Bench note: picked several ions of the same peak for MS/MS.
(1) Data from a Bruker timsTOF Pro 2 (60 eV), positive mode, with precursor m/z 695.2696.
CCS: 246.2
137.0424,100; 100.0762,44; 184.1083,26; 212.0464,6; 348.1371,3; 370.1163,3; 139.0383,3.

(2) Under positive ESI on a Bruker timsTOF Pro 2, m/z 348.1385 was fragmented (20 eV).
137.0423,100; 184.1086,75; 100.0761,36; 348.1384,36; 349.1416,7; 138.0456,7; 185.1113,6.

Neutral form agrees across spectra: 347.1312 from 695.2696 as [2M+H]+, 347.1312 from 348.1385 as [M+H]+.
Deduce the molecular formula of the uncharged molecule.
C17H21N3O3S
Annotate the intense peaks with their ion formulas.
from the [2M+H]+ precursor, 184.1083 C8H14N3O2+, 137.0424 C8H9S+, 100.0762 C5H10NO+
Molecular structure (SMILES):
C1C(OC)CN(C(=O)C2CCCc3sccc32)C1c1nc(C)no1
